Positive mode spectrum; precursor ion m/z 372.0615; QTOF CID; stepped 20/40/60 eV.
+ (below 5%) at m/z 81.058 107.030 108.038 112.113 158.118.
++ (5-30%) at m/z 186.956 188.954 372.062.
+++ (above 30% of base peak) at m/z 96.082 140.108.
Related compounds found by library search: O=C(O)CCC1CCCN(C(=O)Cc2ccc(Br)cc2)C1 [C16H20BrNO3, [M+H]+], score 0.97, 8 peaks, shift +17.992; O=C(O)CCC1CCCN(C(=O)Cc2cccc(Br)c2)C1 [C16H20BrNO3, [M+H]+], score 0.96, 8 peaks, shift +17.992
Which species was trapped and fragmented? [M+H]+
What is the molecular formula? C16H19BrFNO3
Which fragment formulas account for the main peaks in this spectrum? 186.956 C7H5BrF+; 158.118 C8H16NO2+; 140.108 C8H14NO+; 96.082 C6H10N+
SMILES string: O=C(O)CCC1CCCN(C(=O)Cc2ccc(F)c(Br)c2)C1
